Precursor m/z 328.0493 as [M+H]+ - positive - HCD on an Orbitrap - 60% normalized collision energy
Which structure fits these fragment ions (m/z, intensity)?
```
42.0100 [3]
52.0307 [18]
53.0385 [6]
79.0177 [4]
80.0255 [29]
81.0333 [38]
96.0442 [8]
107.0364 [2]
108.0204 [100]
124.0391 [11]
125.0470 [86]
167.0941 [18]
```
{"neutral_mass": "327.0429", "precursor_ion": "C15H16Cl2NO3+", "fragments": "167.0941 C9H13NO2+, 125.0470 C6H7NO2+, 124.0391 C6H6NO2+, 96.0442 C5H6NO+, 81.0333 C5H5O+, 79.0177 C5H3O+, 53.0385 C4H5+, 52.0307 C4H4+", "formula": "C15H15Cl2NO3", "rdbe": "8", "groups": "amide; benzene ring; furan; aryl chloride", "smiles": "CC(C)NC(=O)c1ccc(COc2cc(Cl)ccc2Cl)o1"}
